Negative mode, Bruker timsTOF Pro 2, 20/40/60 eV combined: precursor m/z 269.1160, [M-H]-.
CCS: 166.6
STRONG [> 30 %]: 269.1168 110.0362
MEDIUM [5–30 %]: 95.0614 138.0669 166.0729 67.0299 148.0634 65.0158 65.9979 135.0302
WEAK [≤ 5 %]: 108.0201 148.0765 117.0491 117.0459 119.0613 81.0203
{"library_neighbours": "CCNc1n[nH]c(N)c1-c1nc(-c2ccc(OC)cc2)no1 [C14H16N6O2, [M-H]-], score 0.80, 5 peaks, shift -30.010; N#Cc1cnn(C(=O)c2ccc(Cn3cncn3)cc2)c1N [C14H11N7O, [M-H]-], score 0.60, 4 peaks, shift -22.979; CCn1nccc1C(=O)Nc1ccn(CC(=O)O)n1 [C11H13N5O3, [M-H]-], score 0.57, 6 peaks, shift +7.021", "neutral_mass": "270.1229", "formula": "C13H14N6O", "fragments": "148.0634 C6H6N5-; 135.0302 C5H3N4O-; 95.0614 C5H7N2-; 67.0299 C3H3N2-; 65.0158 C3HN2-", "rdbe": "10", "smiles": "CCNc1n[nH]c(N)c1-c1nc(-c2ccccc2)no1", "name": "N3-ethyl-4-(3-phenyl-1,2,4-oxadiazol-5-yl)-1H-pyrazole-3,5-diamine"}
